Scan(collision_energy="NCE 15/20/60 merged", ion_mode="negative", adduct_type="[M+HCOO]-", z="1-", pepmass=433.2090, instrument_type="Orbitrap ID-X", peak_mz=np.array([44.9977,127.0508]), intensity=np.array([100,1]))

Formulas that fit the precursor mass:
C10H26F2N10O4 (+0.4 ppm), C20H28N4O4 (-0.7 ppm), C13H34ClN6O3P (-2.7 ppm); 37 CHNOPSFCl formulas within 5 ppm
Molecular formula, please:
C20H28N4O4
Formula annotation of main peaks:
44.9977 CHO2-
Deduced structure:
COc1ccc(CNC(=O)CN2CCC(N3C(=O)OC4CNCC43)CC2)cc1
